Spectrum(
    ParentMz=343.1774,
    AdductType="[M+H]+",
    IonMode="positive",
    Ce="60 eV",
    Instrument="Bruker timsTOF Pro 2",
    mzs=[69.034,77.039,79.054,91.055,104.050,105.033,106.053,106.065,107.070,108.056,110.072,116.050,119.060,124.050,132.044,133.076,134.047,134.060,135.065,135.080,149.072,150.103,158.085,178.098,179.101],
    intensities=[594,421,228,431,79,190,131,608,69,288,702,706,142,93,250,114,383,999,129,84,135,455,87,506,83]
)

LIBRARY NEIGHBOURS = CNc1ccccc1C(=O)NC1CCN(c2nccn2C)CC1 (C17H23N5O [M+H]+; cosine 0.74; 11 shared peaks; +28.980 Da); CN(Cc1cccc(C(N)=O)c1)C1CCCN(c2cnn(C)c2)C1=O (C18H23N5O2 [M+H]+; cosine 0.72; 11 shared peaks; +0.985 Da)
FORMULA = C18H22N4O3
SMILES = CC(=O)NC(C)(C)c1noc(-c2ccccc2N(C)C(=O)C2CC2)n1
